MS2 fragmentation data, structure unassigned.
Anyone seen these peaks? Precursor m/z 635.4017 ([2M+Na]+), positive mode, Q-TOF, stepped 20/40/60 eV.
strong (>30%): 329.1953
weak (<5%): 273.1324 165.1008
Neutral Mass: 306.2056
Precursor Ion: C32H52N8NaO4+
Fragments: 329.1953 C16H26N4NaO2+; 273.1324 C12H18N4NaO2+
Formula: C16H26N4O2
Rdbe: 6
Groups: amide; pyrazole
Smiles: Cc1cc(C(=O)N(CC(N)=O)C2CCCC2)nn1C(C)(C)C
